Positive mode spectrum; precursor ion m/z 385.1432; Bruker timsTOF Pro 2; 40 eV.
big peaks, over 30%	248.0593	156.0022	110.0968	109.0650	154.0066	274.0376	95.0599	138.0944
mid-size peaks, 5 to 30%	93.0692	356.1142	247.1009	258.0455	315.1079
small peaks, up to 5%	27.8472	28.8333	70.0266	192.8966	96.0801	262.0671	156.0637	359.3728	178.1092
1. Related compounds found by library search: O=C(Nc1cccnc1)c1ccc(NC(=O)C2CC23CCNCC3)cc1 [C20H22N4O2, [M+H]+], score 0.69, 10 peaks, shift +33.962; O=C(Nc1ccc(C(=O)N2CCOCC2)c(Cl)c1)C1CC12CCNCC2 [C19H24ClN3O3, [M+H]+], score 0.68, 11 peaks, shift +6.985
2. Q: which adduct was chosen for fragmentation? [M+H]+
3. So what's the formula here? C20H21ClN4O2
4. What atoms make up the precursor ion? C20H22ClN4O2+
5. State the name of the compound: N-{3-chloro-4-[(pyridin-3-yl)carbamoyl]phenyl}-6-azaspiro[2.5]octane-1-carboxamide
6. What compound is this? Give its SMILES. n1cccc(NC(=O)c2ccc(NC(=O)C3CC34CCNCC4)cc2Cl)c1
